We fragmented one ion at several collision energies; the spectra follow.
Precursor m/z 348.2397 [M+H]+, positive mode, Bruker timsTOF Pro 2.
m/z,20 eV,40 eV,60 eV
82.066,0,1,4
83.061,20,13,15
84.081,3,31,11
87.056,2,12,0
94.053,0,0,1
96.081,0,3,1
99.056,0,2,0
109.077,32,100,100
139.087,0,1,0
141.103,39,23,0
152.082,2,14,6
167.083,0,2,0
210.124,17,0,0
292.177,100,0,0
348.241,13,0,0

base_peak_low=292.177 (C14H22N5O2+); base_peak_high=109.077 (C6H9N2+)
{"fragments": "292.177 C14H22N5O2+; 210.124 C10H16N3O2+; 152.082 C7H10N3O+; 141.103 C7H13N2O+; 109.077 C6H9N2+; 87.056 C3H7N2O+; 84.081 C5H10N+; 83.061 C4H7N2+", "formula": "C18H29N5O2", "smiles": "Cc1nn(C(C)(C)C)cc1C(C)NC(=O)N1CC(=O)N(CC2CC2)C1", "name": "N-[1-(1-tert-butyl-3-methyl-1H-pyrazol-4-yl)ethyl]-3-(cyclopropylmethyl)-4-oxoimidazolidine-1-carboxamide"}
